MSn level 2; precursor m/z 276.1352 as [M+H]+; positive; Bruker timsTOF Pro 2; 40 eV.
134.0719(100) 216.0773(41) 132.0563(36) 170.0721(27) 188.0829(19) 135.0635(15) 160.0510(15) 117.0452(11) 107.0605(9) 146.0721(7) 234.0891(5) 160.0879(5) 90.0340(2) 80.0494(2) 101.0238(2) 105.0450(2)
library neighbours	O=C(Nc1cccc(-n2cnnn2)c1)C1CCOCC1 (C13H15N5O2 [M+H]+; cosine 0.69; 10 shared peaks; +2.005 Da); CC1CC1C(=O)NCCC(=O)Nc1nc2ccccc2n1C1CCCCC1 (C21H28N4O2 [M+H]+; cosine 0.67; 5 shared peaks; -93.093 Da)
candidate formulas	C11H18FN3O4 (-0.8 ppm), C14H17N3O3 (+3.4 ppm), C12H14FN7 (-5.6 ppm), C14H17F4N (-6.5 ppm), C9H15F2N7O (-9.8 ppm); 18 CHNOPSFCl formulas within 10 ppm
formula	C14H17N3O3
fragments	216.0773 C11H10N3O2+; 188.0829 C10H10N3O+; 170.0721 C10H8N3+; 134.0719 C7H8N3+; 132.0563 C7H6N3+
smiles	CC(C)n1cc2ccc(NC(=O)CCC(=O)O)cc2n1
